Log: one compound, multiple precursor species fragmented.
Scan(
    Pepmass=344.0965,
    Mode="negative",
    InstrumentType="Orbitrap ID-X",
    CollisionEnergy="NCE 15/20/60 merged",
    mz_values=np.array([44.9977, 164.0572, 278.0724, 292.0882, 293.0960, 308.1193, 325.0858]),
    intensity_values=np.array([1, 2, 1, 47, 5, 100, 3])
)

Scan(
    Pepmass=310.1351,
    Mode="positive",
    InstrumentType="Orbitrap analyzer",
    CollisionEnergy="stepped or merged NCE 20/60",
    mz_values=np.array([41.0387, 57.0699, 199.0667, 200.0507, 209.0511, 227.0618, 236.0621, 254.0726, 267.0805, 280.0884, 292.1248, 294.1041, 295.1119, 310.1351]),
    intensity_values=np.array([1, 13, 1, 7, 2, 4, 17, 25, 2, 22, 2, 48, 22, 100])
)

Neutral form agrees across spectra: 309.1271 from 344.0965 as [M+Cl]-; 309.1278 from 310.1351 as [M+H]+.
FORMULA: C18H16FN3O
FRAGMENTS: from the [M+Cl]- precursor, 308.1193 C18H15FN3O-; 293.0960 C17H12FN3O-; 292.0882 C17H11FN3O-
CLASS: Organoheterocyclic compounds > Isoquinolines and derivatives > Isoquinolones and derivatives
SMILES: CC(C)(C)c1nc2c3cc[nH]c(=O)c3c3cc(F)ccc3c2[nH]1
NAME: Pyridone 6
